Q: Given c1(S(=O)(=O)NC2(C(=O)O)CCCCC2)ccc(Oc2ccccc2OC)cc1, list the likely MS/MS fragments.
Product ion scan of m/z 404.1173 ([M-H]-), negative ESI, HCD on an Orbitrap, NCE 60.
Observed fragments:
123.0447, 100 / 278.0483, 93 / 108.0212, 48 / 263.0333, 28 / 167.0496, 21 / 199.0630, 19 / 93.0342, 17 / 185.0601, 17
